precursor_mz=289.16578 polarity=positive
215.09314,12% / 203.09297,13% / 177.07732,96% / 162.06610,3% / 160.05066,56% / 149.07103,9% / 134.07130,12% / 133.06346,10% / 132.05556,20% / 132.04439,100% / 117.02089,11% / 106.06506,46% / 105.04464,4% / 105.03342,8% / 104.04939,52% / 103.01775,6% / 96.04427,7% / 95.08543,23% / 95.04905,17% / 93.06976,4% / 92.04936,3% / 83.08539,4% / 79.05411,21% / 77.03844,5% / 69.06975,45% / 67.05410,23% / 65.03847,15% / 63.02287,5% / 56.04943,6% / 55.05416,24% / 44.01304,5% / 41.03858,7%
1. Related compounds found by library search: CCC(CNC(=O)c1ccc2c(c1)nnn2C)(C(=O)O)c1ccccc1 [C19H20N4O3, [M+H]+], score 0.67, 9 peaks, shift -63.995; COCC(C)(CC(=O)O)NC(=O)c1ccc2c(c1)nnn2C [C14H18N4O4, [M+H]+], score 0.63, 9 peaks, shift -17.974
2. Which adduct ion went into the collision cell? [M+H]+
3. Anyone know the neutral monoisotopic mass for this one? 288.1586
4. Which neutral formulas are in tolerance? C15H20N4O2 (-0.4 ppm), C15H28OS2 (+1.2 ppm), C12H24ClF3N2 (+1.7 ppm), C10H21ClN8 (+2.5 ppm), C8H20N10S (-2.8 ppm); 11 CHNOPSFCl formulas within 5 ppm
5. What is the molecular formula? C15H20N4O2
6. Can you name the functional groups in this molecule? amide, benzene ring
7. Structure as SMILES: C1CC(NC(=O)c2ccc3c(c2)nnn3C)CC(C)(C)O1
8. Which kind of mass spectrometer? Orbitrap ID-X
9. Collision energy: 60% (normalized)
